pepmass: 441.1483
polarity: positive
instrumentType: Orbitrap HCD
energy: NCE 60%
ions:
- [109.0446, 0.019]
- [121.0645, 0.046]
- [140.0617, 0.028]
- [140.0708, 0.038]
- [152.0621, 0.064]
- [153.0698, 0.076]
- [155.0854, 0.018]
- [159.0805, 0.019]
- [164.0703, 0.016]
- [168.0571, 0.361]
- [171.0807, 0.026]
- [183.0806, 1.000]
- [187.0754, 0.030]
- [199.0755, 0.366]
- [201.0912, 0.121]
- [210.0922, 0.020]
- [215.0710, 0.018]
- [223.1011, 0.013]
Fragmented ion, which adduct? [M+H]+. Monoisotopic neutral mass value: 440.1406. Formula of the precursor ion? C23H25N2O5S+. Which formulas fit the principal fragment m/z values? 183.0806 C13H11O+; 168.0571 C12H8O+; 153.0698 C12H9+. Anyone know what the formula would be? C23H24N2O5S. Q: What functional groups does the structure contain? methoxy, sulfonamide, benzene ring, pyridine. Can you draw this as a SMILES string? COc1ccc(-c2ccc(S(=O)(=O)N3CC(Oc4cc(C)n(C)c(=O)c4)C3)cc2)cc1.
